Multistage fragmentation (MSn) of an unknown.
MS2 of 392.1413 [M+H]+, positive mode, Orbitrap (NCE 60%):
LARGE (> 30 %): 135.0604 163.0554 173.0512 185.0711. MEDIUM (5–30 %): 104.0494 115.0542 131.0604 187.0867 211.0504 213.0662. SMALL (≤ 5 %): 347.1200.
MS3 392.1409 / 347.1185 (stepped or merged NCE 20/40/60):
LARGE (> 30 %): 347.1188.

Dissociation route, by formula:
C22H19FN3O3+, minus CH3NO gives C21H16FN2O2+
Formula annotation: C22H18FN3O3. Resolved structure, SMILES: NC(=O)c1cccc(Oc2ccc(NC(=O)C3CC3c3ccc(F)cc3)cn2)c1. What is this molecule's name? 3-({5-[(1R,2R)-2-(4-fluorophenyl)cyclopropaneamido]pyridin-2-yl}oxy)benzamide.
